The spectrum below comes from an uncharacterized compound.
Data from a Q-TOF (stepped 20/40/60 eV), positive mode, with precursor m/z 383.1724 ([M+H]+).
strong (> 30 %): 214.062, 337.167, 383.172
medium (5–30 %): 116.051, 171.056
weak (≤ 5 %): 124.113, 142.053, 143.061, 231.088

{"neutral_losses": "CH2O2 (formic acid (or H2O + CO)) to 337.167", "formula": "C20H22N4O4", "name": "1-(5-carbamoyl-1-phenyl-1H-pyrazole-3-carbonyl)-octahydro-1H-indole-2-carboxylic acid", "smiles": "C1CCC2CC(C(=O)O)N(C(=O)c3cc(C(N)=O)n(-c4ccccc4)n3)C2C1"}
